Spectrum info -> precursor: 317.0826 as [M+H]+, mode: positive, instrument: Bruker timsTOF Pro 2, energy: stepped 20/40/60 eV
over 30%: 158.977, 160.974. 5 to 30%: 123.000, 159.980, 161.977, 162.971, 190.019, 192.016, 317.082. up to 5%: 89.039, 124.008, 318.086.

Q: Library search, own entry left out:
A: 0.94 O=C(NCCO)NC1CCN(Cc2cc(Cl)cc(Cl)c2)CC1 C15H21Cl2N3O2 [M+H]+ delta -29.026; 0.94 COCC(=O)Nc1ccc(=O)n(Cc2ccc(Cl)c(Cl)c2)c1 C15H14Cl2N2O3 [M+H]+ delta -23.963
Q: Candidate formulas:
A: C14H18Cl2N2O2 (+2.5 ppm), C10H22ClN2O3PS (-7.6 ppm), C15H12F4O3 (+9.7 ppm); 73 CHNOPSFCl formulas within 10 ppm
Q: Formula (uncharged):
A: C14H18Cl2N2O2
Q: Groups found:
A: urea; benzene ring; aryl chloride
Q: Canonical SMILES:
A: CN(Cc1cc(Cl)cc(Cl)c1)C(=O)NCC1CCOC1
